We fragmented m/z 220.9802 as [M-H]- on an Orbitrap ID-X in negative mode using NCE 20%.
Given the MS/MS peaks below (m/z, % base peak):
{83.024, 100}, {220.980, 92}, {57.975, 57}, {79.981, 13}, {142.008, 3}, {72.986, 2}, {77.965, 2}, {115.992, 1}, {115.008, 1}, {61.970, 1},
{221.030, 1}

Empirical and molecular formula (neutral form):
C4H6N4O3S2
Sum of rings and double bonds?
4
State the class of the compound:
Organoheterocyclic compounds > Azoles > Thiadiazoles
Detected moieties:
amide, sulfonamide
Give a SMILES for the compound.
CC(=O)Nc1nnc(S(N)(=O)=O)s1
Compound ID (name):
acetazolamide
